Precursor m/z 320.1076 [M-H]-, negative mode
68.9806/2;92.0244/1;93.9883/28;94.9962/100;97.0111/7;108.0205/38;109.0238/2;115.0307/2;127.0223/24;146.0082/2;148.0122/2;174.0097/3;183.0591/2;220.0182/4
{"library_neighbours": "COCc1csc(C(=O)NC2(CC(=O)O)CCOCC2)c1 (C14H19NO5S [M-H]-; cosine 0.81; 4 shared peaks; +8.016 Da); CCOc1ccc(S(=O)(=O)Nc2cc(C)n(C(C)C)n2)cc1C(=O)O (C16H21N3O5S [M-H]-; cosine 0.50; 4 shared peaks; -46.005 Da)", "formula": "C15H19N3O3S", "fragments": "108.0205 C4H2N3O-, 94.9962 C5H3S-, 93.9883 C5H2S-", "smiles": "COCc1ccsc1C(=O)Nc1cnn(CC2CCCO2)c1", "instrument": "Bruker timsTOF Pro 2", "collision_energy": "60 eV", "ccs": "181.7"}
